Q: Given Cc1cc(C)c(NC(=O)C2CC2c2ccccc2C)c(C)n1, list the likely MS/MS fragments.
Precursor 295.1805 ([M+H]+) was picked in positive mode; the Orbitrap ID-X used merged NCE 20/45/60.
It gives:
295.1806 100 C19H23N2O+
137.1071 44 C8H13N2+
163.0865 18 C9H11N2O+
136.0993 15 C8H12N2+
138.0911 8
110.0961 7
95.0851 6
141.0455 5
135.0915 4 C8H11N2+
91.0539 4 C7H7+
144.0568 4 C10H8O+
131.0854 3 C10H11+
142.0296 3
54.0336 3 C3H4N+
114.0346 3
96.0804 2
141.0697 2 C11H9+
